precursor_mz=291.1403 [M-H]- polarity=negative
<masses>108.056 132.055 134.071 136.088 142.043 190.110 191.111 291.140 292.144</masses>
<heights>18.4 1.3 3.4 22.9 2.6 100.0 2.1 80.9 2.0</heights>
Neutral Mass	292.1470
Candidate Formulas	C15H23F3S (+1.1 ppm), C13H20N6S (+1.9 ppm), C12H24N2O4S (+6.5 ppm); 21 CHNOPSFCl formulas within 10 ppm
Formula	C13H20N6S
Fragments	136.088 C7H10N3-, 134.071 C7H8N3-, 108.056 C5H6N3-
Rdbe	7
Smiles	CC(C)c1nsc(NCCc2nnc3n2CCCC3)n1
Name	3-(propan-2-yl)-N-(2-{5H,6H,7H,8H-[1,2,4]triazolo[4,3-a]pyridin-3-yl}ethyl)-1,2,4-thiadiazol-5-amine
Instrument	Bruker timsTOF Pro 2
Collision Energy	stepped 20/40/60 eV
Ccs	171.8
